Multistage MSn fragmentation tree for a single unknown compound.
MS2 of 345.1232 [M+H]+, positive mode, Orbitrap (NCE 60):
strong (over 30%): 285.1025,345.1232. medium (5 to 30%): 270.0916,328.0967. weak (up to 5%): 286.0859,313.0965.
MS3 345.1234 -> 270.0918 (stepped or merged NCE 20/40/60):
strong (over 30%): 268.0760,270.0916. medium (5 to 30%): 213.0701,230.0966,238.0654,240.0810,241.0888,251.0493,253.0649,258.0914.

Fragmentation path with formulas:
C21H17N2O3+ -(C2H5NO2)-> C19H12NO+
Anyone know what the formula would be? C21H16N2O3
Structure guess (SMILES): COC(=O)c1ccccc1-c1c2ccc(=N)cc-2oc2cc(N)ccc12
Chemical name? Rhodamine 123 free base
